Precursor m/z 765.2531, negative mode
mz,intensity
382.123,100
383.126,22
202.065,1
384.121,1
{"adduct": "[2M-H]-", "formula": "C20H21N3O3S", "smiles": "C(C=C)n1c(SCc2cc(=O)oc3cc(O)c(CC)cc23)nnc1C1CC1", "instrument": "Bruker timsTOF Pro 2", "collision_energy": "40 eV", "ccs": "255.3"}
